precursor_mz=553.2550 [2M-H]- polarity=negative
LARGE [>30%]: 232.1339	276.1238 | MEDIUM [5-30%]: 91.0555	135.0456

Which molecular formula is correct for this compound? C15H19NO4. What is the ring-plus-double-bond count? 7. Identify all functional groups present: carboxylic acid, amide, benzene ring. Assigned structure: CC1(NC(=O)Cc2cccc(C(=O)O)c2)CCOCC1. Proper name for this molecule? 3-{[(4-methyloxan-4-yl)carbamoyl]methyl}benzoic acid. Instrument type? Bruker timsTOF Pro 2. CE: 60 eV. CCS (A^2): 232.2.
